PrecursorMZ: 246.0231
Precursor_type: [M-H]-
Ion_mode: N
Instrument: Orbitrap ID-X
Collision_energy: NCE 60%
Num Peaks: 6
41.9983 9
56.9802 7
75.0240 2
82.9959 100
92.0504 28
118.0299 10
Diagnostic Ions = 41.9983 = cyanate
Formula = C12H9NO3S
Groups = carboxylic acid, amide, benzene ring, thiophene
Smiles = O=C(O)c1ccc(NC(=O)c2cccs2)cc1
